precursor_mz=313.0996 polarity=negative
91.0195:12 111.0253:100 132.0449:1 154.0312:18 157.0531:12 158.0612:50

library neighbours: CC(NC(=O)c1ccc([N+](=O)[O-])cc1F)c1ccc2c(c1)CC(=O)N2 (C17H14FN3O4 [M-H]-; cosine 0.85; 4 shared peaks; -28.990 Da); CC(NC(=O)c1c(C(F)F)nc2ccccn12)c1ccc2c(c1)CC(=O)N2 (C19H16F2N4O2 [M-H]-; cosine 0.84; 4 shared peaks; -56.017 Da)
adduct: [M-H]-
formula: C17H15FN2O3
fragments: 158.0612 C10H8NO-, 157.0531 C10H7NO-, 154.0312 C7H5FNO2-, 111.0253 C6H4FO-
groups: amide; lactam; phenol; benzene ring; aryl fluoride
smiles: CC(NC(=O)c1c(O)cccc1F)c1ccc2c(c1)CC(=O)N2
instrument: Bruker timsTOF Pro 2
collision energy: 40 eV
ccs: 178.2
